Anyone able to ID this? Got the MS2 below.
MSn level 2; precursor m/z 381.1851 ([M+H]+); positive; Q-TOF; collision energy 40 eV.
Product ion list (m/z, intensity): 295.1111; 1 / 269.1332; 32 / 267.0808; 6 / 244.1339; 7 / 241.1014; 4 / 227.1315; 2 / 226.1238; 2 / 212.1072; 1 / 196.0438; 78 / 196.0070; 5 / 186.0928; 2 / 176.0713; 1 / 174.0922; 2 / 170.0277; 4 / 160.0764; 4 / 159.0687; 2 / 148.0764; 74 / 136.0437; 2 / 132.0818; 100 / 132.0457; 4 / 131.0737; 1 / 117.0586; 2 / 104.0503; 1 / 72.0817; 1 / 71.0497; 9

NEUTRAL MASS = 380.1770
PRECURSOR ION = C19H29N2O4S+
FRAGMENTS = 196.0438 C9H10NO2S+; 148.0764 C9H10NO+; 132.0818 C9H10N+
FORMULA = C19H28N2O4S
RDBE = 7
GROUPS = amide, sulfonamide, benzene ring
SMILES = CCN(CC)S(=O)(=O)c1ccc2c(c1)CCCN2C(=O)CC1CCCO1
